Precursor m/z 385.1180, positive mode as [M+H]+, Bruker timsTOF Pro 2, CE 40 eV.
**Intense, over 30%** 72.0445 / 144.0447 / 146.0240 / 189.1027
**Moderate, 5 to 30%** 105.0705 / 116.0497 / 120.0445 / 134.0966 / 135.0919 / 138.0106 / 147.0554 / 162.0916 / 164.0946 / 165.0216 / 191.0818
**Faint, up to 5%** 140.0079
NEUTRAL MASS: 384.1102
FORMULA: C18H17ClN6O2
SMILES: c1cc(C(=O)N(C)C)ccc1NC(=O)Cn1nnc(-c2cccc(Cl)c2)n1
